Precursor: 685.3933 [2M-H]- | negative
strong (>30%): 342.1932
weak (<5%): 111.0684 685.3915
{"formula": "C18H25N5O2", "fragments": "342.1932 C18H24N5O2-", "smiles": "CC(NC(=O)NCc1ccc(OC2CCCCC2)cc1)c1nc[nH]n1", "instrument": "Bruker timsTOF Pro 2", "collision_energy": "20 eV", "ccs": "252.9"}
